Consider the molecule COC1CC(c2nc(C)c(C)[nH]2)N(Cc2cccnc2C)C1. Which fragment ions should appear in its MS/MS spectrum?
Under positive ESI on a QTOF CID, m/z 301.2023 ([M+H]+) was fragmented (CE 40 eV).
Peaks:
{106.066, 100} C7H8N+, {97.077, 21} C5H9N2+, {205.134, 18} C12H17N2O+, {173.108, 7} C11H13N2+, {147.092, 5} C9H11N2+, {79.055, 4}, {135.092, 3} C8H11N2+, {109.077, 3} C6H9N2+, {77.039, 3} C6H5+
Ion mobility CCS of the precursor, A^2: 165.8
